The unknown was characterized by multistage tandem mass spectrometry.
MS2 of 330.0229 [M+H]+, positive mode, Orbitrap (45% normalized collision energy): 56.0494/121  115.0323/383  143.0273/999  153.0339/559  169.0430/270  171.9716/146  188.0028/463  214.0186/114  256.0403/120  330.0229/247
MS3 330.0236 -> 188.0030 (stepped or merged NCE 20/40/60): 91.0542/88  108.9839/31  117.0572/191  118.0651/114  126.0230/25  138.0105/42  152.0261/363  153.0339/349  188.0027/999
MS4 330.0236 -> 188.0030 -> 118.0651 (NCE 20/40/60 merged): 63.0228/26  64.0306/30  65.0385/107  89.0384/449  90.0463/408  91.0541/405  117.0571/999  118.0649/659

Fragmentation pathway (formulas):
C13H14Cl2N3OS+ -(C5H6N2OS)-> C8H8Cl2N+ -(Cl2)-> C8H8N+
formula	C13H13Cl2N3OS
smiles	O=C1CSC(N2CCN(c3ccc(Cl)c(Cl)c3)CC2)=N1
